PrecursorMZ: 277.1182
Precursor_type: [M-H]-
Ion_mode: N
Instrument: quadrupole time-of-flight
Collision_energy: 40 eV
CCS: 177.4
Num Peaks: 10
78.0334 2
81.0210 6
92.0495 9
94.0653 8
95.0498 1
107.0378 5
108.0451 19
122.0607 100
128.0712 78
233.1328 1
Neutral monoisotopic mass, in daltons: 278.1267
What's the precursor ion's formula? C14H17N2O4-
Fragment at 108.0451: C6H6NO-
Which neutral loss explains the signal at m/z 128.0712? C8H7NO2
Formula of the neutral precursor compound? C14H18N2O4
Substructures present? carboxylic acid, amide, pyridine, piperidine
Any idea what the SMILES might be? C1CCN(C(=O)Cn2cccc(C)c2=O)CC1C(=O)O
